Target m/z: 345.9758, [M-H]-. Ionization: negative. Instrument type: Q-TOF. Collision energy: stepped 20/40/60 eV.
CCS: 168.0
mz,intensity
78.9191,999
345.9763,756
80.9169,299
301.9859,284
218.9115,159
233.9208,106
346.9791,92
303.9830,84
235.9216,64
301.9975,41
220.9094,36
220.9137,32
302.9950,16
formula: C12H14BrNO4S
smiles: O=C(O)C1CCN(S(=O)(=O)c2ccccc2Br)CC1
name: 1-(2-bromobenzenesulfonyl)piperidine-4-carboxylic acid
